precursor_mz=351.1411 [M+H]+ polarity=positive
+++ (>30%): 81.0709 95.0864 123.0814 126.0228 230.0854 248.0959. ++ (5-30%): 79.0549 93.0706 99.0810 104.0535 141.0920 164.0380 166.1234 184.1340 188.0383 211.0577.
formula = C14H26N2O4S2
rdbe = 3
smiles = CC1CCC(CCC(=O)NCCS(=O)(=O)N2CCSCC2)O1
instrument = Bruker timsTOF Pro 2
collision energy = 40 eV
ccs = 185.9
